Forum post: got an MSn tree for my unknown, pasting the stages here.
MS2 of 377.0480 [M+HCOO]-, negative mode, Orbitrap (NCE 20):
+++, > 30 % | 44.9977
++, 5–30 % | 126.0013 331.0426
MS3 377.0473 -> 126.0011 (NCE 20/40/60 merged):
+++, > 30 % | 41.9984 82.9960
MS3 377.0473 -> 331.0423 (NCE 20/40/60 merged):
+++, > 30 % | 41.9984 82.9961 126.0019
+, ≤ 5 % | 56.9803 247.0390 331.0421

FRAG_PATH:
C16H14ClN4O3S- -(C11H10ClN3O2)-> C5H4NOS-
C16H14ClN4O3S- -(CH2O2)-> C15H12ClN4OS-
FORMULA	C15H13ClN4OS
SMILES	O=C(NCc1cn(Cc2ccccc2Cl)nn1)c1cccs1
